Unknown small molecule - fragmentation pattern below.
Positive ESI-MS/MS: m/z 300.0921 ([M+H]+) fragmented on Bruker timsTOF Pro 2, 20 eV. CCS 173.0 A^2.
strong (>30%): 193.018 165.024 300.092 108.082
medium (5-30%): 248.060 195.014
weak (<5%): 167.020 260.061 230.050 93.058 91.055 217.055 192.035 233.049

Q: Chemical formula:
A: C14H13N5OS
Q: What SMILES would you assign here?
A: C#CCN(CC#CC)C(=O)Cc1csc(-c2nnc[nH]2)n1
